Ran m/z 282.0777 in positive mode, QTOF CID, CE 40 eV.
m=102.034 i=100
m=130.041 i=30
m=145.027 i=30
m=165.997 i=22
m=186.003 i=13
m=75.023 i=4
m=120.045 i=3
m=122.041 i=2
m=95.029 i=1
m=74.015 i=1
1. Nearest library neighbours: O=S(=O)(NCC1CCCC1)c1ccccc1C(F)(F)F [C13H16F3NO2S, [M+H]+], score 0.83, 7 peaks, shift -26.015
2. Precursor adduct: [M+H]+
3. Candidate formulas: C11H14F3NO2S (+2.5 ppm), C8H13ClFN5O3 (+4.7 ppm), C8H12F5NO4 (+6.3 ppm), C7H14F3NO7 (-6.4 ppm); 30 CHNOPSFCl formulas within 10 ppm
4. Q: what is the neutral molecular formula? C11H14F3NO2S
5. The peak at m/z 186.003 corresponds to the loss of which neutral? C4H10F2
6. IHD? 4
7. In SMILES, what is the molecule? CC(C)CNS(=O)(=O)c1ccccc1C(F)(F)F
